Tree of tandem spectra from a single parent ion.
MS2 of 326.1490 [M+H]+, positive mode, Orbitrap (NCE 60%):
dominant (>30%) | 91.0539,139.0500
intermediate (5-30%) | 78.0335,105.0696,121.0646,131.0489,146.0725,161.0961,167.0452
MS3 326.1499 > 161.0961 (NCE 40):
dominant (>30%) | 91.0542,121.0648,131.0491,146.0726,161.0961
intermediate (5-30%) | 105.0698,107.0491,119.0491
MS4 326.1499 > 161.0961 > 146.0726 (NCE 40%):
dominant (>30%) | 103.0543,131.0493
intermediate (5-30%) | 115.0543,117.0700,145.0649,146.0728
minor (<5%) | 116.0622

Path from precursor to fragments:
C18H20N3O3+ -(C7H7N3O2)-> C11H13O+ -(CH3)-> C10H10O+
Formula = C18H19N3O3
Smiles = COc1ccc(C2CCN(C(=O)c3ccc(C(N)=O)cn3)C2)cc1
